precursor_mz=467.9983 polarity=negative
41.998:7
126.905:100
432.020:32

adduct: [M+Cl]-
neutral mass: 433.0287
formula: C18H16IN3O2
fragments: 432.020 C18H15IN3O2-, 126.905 I-, 41.998 CNO-
smiles: COc1cccc(Nc2c(C(N)=O)cnc3c(C)cc(I)cc23)c1
instrument: Orbitrap ID-X, MSn scans merged into one pseudo-MS2
collision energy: NCE 15/20/40/60 merged
